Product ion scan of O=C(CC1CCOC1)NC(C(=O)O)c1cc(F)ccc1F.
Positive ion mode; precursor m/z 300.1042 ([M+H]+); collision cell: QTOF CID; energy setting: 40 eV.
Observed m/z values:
m/z | Abund | assignment
67.055 | 6 | C5H7+
69.034 | 84 | C4H5O+
95.029 | 12 | C6H4F+
113.061 | 6 | C6H9O2+
115.036 | 41 | C6H5F2+
142.047 | 100 | C7H6F2N+
143.031 | 62 | C7H5F2O+
151.020 | 9 | 
171.027 | 16 | C8H5F2O2+
CCS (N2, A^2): 166.1
